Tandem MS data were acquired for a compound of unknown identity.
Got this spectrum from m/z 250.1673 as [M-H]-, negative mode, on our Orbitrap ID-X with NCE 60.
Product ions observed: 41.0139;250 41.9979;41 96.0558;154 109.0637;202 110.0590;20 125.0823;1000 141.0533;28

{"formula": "C12H21N5O", "smiles": "C(NC(=O)NC1(C)CCCC1)c1nc(CC)n[nH]1"}
